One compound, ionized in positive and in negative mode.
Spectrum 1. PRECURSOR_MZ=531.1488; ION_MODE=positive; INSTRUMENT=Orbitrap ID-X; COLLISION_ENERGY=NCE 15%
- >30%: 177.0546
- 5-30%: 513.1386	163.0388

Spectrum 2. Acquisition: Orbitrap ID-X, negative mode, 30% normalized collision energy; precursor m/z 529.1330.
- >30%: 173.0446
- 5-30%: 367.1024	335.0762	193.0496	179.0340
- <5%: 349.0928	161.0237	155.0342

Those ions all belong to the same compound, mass 530.1415 from 531.1488 as [M+H]+; 530.1403 from 529.1330 as [M-H]-.
formula: C26H26O12
fragments: from the [M-H]- precursor, 367.1024 C17H19O9-, 335.0762 C16H15O8-, 193.0496 C10H9O4-, 179.0340 C9H7O4-, 173.0446 C7H9O5-
smiles: COc1cc(C=CC(=O)OC2CC(O)(C(=O)O)CC(O)C2OC(=O)C=Cc2ccc(O)c(O)c2)ccc1O
name: 4-Caffeoyl-5-feruloylquinic acid
reported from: Coffea canephora
